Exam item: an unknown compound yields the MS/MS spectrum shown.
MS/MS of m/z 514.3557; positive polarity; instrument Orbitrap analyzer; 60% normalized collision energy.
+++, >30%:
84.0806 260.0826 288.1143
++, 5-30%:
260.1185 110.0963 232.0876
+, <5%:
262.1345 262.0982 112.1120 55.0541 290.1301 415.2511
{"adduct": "[M+H]+", "formula": "C32H43N5O", "smiles": "c1(C(=O)N(CCC(C)C)CCC(C)C)ccc2nc(-c3ccc(C#N)cc3)c(CCCN3CCCC3)n2c1"}
